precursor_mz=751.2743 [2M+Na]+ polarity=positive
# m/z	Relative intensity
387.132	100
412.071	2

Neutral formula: C21H20N2O4. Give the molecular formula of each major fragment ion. 387.132 C21H20N2NaO4+. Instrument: Bruker timsTOF Pro 2. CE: 60 eV. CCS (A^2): 256.9.
